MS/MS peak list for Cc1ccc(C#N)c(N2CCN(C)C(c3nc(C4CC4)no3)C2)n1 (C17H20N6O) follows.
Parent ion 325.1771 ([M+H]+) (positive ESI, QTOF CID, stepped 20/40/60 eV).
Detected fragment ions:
strong (>30%): 215.1301 [C12H15N4+]
medium (5-30%): 82.0653 [C5H8N+] 172.0876 [C10H10N3+] 184.0858 [C11H10N3+] 200.1056
weak (<5%): 158.0739
